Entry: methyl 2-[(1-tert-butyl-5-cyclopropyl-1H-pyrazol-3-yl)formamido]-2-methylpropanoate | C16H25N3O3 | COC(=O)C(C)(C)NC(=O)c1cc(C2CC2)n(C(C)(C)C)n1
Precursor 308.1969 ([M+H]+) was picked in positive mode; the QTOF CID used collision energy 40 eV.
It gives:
77.0389,6 134.0719,3 135.0558,100 192.1135,10
